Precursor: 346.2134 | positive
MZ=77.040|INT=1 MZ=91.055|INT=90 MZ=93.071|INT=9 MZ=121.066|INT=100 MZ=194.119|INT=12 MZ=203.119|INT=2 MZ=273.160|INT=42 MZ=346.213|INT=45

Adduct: [M+H]+
Formula: C19H27N3O3
Precursor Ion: C19H28N3O3+
Fragments: 194.119 C11H16NO2+; 121.066 C8H9O+; 91.055 C7H7+
Diagnostic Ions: 91.055 = benzyl/tropylium
Smiles: COc1ccccc1CN(CCO)CC1CCOC1c1ccnn1C
Instrument: Bruker timsTOF Pro 2
Collision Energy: stepped 20/40/60 eV
Ccs: 176.8
